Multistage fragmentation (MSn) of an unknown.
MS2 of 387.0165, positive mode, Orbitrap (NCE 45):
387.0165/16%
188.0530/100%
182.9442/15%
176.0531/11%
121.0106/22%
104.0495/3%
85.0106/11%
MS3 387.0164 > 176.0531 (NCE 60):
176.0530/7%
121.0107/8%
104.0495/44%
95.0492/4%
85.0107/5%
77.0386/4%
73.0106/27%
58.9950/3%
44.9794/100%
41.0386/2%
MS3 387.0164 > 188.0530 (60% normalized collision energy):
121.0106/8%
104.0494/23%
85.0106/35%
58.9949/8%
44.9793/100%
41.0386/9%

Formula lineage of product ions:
C18H16BrN2OS+ -(C8H6BrNO)-> C10H10NS+
C18H16BrN2OS+ -(C7H6BrNO)-> C11H10NS+
- Which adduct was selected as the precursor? [M+H]+
- Write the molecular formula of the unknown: C18H15BrN2OS
- In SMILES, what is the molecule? Cc1nc(-c2ccccc2)sc1CNC(=O)c1cccc(Br)c1
